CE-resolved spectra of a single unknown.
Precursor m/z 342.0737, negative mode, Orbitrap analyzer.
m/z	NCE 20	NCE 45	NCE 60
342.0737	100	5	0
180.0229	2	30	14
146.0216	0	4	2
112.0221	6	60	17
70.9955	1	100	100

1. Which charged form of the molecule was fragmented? [M-H]-
2. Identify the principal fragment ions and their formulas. 112.0221 C5H6NS-
3. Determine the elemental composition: C17H17N3OS2
4. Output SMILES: c1(C)nc(C)c(C(=O)Nc2nc(-c3ccc(C)cc3)c(C)s2)s1
